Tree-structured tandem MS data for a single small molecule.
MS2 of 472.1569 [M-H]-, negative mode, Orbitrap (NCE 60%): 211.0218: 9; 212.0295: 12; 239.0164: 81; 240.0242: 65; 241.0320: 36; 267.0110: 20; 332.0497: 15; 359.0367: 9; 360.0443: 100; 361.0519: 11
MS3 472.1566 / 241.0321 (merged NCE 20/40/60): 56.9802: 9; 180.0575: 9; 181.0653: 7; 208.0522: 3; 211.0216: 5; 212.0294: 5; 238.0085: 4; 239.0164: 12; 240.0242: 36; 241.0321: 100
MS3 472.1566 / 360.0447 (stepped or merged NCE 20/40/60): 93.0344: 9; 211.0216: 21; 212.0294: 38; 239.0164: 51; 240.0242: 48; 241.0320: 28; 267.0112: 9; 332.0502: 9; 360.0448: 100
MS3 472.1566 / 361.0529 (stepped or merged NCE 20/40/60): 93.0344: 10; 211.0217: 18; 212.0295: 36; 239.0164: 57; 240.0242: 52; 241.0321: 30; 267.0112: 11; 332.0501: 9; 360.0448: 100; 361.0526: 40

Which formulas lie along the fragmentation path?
C28H26NO4S-, minus C14H17NO2 gives C14H9O2S-
C28H26NO4S-, minus C7H13N gives C21H13O4S-
formula: C28H27NO4S
smiles: O=C(c1ccc(OCCN2CCCCC2)cc1)c1c(-c2ccc(O)cc2)sc2cc(O)ccc12
name: raloxifene
